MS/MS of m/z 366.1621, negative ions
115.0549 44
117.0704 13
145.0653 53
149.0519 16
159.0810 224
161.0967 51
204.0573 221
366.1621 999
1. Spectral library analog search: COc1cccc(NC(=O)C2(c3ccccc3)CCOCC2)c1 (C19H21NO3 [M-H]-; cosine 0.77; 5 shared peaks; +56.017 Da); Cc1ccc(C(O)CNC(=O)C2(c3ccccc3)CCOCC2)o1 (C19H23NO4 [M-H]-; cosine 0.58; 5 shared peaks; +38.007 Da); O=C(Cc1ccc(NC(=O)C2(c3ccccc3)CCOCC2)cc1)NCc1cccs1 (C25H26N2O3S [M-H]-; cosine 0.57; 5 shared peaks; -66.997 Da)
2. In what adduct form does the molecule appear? [M-H]-
3. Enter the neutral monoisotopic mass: 367.1696
4. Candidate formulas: C11H20F3N9O2 (+0.5 ppm), C21H22FN3O2 (-0.6 ppm), C15H30ClN3O3S (-0.7 ppm), C15H27ClF5NO (-2.1 ppm), C17H31Cl2NO3 (+3.5 ppm); 30 CHNOPSFCl formulas within 5 ppm
5. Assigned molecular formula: C21H22FN3O2
6. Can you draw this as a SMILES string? O1CCC(C(=O)NCc2nc3cc(F)ccc3n2C)(c2ccccc2)CC1
7. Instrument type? Orbitrap ID-X
8. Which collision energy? NCE 20
